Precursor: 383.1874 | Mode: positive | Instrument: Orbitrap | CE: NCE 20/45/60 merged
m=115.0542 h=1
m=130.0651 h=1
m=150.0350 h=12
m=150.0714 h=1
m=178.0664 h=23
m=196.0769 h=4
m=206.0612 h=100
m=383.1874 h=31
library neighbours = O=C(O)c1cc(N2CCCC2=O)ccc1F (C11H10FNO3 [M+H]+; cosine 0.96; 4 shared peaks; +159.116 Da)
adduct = [M+H]+
candidate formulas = C21H23FN4O2 (-1.0 ppm), C15H31ClN4O3S (-1.1 ppm), C17H32Cl2N2O3 (+2.9 ppm), C16H26N6O3S (+3.7 ppm); 37 CHNOPSFCl formulas within 5 ppm
formula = C21H23FN4O2
fragments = 206.0612 C11H9FNO2+, 178.0664 C10H9FNO+, 150.0350 C8H5FNO+
smiles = Cc1ccncc1N1CCN(C(=O)c2cc(N3CCCC3=O)ccc2F)CC1
